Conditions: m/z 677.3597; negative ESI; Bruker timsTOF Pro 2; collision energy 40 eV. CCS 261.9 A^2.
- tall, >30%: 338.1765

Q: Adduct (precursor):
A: [2M-H]-
Q: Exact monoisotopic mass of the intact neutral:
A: 339.1834
Q: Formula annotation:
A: C21H25NO3
Q: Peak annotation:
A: 338.1765 C21H24NO3-
